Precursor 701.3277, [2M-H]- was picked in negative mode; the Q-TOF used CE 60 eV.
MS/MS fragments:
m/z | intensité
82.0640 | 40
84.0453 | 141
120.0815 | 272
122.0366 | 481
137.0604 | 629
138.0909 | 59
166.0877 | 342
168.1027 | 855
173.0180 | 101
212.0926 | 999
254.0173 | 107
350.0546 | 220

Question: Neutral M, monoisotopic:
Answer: 351.1682
Question: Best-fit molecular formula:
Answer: C18H25NO6
Question: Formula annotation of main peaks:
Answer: 212.0926 C10H14NO4-; 168.1027 C9H14NO2-; 137.0604 C8H9O2-
Question: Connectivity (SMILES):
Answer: COc1cc(C)ccc1OCCC(=O)N(CC(=O)O)C1CCOCC1
Question: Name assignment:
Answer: 2-[3-(2-methoxy-4-methylphenoxy)-N-(oxan-4-yl)propanamido]acetic acid
